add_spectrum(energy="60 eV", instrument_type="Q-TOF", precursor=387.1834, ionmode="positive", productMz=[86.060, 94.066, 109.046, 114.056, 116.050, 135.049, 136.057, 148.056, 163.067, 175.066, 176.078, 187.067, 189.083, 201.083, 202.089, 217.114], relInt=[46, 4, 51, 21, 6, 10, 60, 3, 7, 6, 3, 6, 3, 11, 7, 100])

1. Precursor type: [M+H]+
2. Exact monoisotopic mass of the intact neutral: 386.1754
3. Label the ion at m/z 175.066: C10H8FN2+
4. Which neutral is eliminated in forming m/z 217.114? C7H10N2O3
5. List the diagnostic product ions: 109.046 = fluorobenzyl
6. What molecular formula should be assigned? C20H23FN4O3
7. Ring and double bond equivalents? 11
8. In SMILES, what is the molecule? Fc1ccc(-n2ccnc2C2N(C(=O)CN3CCOCC3=O)CC2(C)C)cc1
